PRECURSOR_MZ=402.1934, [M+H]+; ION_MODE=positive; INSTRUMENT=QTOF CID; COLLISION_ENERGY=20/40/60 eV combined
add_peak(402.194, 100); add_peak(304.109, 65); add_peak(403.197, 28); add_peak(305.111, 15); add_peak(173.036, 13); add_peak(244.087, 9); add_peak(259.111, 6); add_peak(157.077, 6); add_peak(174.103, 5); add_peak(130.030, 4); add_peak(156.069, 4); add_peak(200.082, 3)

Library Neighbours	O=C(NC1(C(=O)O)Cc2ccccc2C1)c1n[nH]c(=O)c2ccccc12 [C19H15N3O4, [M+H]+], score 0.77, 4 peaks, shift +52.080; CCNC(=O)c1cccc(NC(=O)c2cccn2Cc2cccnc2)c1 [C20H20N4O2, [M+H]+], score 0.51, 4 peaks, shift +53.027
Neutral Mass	401.1852
Candidate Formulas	C17H33F2NO3S2 (-2.2 ppm), C23H23N5O2 (+2.4 ppm), C12H29Cl2N9O2 (+10.0 ppm); 82 CHNOPSFCl formulas within 10 ppm
Formula	C23H23N5O2
Fragments	304.109 C18H14N3O2+; 244.087 C16H10N3+; 173.036 C9H5N2O2+
Groups	amide; benzene ring; imidazole
Smiles	Cn1ccnc1-c1cccc(NC(=O)c2ccccc2-c2nc(C(C)(C)C)no2)c1
